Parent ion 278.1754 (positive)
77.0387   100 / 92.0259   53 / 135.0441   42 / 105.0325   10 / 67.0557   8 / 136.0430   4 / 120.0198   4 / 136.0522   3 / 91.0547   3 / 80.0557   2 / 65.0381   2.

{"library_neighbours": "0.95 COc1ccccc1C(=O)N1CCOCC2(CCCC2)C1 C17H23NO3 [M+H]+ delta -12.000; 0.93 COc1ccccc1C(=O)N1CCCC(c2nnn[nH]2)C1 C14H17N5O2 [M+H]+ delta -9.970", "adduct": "[M+H]+", "neutral_mass": "277.1678", "formula": "C16H23NO3", "fragments": "135.0441 C8H7O2+; 105.0325 C7H5O+; 92.0259 C6H4O+; 77.0387 C6H5+; 67.0557 C5H7+", "diagnostic_ions": "135.0441 = methylenedioxybenzyl or methoxybenzoyl, 105.0325 = benzoyl, 77.0387 = phenyl", "smiles": "C1(O)(CNC(=O)c2ccccc2OC)CCCCCC1", "name": "N-[(1-hydroxycycloheptyl)methyl]-2-methoxybenzamide", "instrument": "Bruker timsTOF Pro 2", "collision_energy": "60 eV", "ccs": "166.4"}
